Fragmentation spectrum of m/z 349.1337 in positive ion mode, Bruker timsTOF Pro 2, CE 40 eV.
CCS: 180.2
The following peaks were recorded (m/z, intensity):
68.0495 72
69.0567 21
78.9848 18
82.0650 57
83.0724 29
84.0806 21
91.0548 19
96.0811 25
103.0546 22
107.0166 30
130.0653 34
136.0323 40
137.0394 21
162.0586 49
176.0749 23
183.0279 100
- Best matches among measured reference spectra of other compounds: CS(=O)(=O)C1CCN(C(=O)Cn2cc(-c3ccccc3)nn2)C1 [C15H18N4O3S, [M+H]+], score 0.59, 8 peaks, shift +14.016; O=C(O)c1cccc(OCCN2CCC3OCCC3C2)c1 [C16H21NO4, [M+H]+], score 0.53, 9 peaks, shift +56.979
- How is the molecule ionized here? [M+H]+
- Monoisotopic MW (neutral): 348.1256
- What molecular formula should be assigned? C16H20N4O3S
- Known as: N-cyclopropyl-N-(2-methanesulfonylethyl)-2-(4-phenyl-1H-1,2,3-triazol-1-yl)acetamide
- Structure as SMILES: C(=O)(Cn1cc(-c2ccccc2)nn1)N(CCS(C)(=O)=O)C1CC1
